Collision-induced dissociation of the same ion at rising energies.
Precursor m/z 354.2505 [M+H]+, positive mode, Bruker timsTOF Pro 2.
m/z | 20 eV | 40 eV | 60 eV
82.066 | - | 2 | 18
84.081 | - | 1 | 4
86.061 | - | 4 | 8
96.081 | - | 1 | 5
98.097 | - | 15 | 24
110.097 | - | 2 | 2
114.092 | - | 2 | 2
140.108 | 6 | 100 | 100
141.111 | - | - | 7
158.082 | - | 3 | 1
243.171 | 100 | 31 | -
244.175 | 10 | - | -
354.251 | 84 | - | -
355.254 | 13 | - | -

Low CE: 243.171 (C12H23N2O3+) most intense. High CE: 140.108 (C8H14NO+) most intense.
FRAGMENTS: 243.171 C12H23N2O3+; 140.108 C8H14NO+; 98.097 C6H12N+; 82.066 C5H8N+
FORMULA: C17H31N5O3
SMILES: N(C)(C)C(=O)COCC1CN(Cc2nnc(CC)n2C)CC(C)(C)O1
